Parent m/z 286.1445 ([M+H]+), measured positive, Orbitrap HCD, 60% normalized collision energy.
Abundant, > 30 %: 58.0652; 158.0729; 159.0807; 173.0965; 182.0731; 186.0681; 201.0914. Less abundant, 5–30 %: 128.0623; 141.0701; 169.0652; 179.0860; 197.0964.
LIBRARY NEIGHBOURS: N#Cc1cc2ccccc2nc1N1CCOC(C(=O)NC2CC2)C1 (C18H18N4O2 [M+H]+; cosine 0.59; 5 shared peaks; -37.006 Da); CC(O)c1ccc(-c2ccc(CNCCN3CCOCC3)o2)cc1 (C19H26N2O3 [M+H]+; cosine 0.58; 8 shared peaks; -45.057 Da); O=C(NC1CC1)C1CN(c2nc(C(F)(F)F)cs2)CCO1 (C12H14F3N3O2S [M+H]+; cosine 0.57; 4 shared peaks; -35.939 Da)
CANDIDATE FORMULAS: C10H19N7OS (+0.2 ppm), C14H20FNO4 (-1.4 ppm), C8H21FN5O3P (+2.2 ppm), C17H19NO3 (+2.6 ppm); 12 CHNOPSFCl formulas within 5 ppm
FORMULA: C17H19NO3
NP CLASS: Alkaloids; Tyrosine alkaloids
GROUPS: ketone, methoxy, tertiary amine, benzene ring
SMILES: COc1ccc2c3c1OC1CC(=O)C=CC31CCN(C)C2
NAME: Galanthaminone
MAIN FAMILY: Amaryllidaceae
